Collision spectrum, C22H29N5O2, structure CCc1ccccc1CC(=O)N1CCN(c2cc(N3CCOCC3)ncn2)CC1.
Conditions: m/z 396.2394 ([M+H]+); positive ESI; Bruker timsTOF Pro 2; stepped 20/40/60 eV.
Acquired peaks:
91.055	5
117.071	5
119.086	23
136.084	2
163.098	5
172.076	2
181.109	5
193.109	2
206.141	2
207.125	37
216.139	3
233.140	4
248.151	2
250.167	46
396.241	100
Ion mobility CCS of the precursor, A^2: 195.2
